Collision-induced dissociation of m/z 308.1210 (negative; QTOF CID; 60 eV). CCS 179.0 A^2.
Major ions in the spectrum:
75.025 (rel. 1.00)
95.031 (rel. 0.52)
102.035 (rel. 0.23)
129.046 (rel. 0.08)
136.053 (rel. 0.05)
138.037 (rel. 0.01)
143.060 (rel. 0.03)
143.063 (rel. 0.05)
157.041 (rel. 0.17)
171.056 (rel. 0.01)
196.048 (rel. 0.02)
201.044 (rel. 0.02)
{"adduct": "[M-H]-", "formula": "C18H16FN3O", "groups": "amide; benzene ring; pyrazole; aryl fluoride", "smiles": "c1cccc(-n2nc(C)c(NC(=O)c3cccc(F)c3)c2C)c1", "name": "N-(3,5-dimethyl-1-phenyl-1H-pyrazol-4-yl)-3-fluorobenzamide"}
